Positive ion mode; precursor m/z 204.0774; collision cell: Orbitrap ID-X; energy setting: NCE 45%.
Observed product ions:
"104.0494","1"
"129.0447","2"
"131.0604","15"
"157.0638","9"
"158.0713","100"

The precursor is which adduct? [M+H]+. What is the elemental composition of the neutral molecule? C10H9N3O2. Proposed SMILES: O=C(O)CNc1ncnc2ccccc12.
